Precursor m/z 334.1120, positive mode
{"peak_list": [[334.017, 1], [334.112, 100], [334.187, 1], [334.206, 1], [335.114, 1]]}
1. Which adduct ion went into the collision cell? [M+H]+
2. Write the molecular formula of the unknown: C18H15N5S
3. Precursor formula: C18H16N5S+
4. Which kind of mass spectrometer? Orbitrap ID-X
5. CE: NCE 20%
